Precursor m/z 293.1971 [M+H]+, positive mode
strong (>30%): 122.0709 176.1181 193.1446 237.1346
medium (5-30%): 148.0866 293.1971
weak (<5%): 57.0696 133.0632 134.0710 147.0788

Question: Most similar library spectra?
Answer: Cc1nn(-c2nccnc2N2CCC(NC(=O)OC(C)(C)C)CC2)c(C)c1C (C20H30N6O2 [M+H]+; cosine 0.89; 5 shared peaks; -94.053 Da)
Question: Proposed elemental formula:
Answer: C15H24N4O2
Question: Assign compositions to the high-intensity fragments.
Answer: 237.1346 C11H17N4O2+, 193.1446 C10H17N4+, 176.1181 C10H14N3+, 148.0866 C8H10N3+, 147.0788 C8H9N3+, 134.0710 C7H8N3+, 122.0709 C6H8N3+, 57.0696 C4H9+
Question: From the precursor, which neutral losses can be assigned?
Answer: C4H8 (butene) to 237.1346, C5H8O2 (a Boc group, as isobutene + CO2) to 193.1446
Question: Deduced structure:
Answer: CC(C)(C)OC(=O)NC1CCCN(c2ncccc2N)C1
Question: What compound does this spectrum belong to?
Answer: tert-butyl (1-(3-aminopyridin-2-yl)piperidin-3-yl)carbamate
Question: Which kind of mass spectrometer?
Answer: Orbitrap ID-X
Question: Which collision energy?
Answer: NCE 15/20/30/60 merged
